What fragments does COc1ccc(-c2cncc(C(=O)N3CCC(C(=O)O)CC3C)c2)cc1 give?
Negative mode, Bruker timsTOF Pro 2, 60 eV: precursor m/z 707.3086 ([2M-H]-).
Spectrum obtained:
Abundant (above 30% of base peak)	353.1502 [C20H21N2O4-] 309.1603 [C19H21N2O2-] 184.0768 [C12H10NO-]
Low abundance (below 5%)	293.1289 [C18H17N2O2-] 307.1451 [C19H19N2O2-]
